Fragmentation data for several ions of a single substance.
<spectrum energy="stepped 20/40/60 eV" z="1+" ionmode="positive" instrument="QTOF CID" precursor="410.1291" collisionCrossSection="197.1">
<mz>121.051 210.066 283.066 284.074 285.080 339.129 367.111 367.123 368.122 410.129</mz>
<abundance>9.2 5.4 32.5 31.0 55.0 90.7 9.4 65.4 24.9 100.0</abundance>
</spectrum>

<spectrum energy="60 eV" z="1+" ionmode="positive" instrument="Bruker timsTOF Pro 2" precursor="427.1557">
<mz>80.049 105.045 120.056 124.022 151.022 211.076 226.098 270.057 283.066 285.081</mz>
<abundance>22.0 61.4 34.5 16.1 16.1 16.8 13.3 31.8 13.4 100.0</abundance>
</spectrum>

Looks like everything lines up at 426.1484 from 410.1291 as [M+H-NH3]+, 426.1484 from 427.1557 as [M+H]+ neutral.
- Which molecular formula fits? C20H22N6O3S
- Key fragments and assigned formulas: from the [M+H-NH3]+ precursor, 367.123 C19H19N4O2S+; 339.129 C18H19N4OS+; 285.080 C14H13N4OS+; 283.066 C14H11N4OS+
- Write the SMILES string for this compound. COc1ccc(-n2c(SC(C(=O)NC(N)=O)C(C)C)nnc2-c2ccncc2)cc1
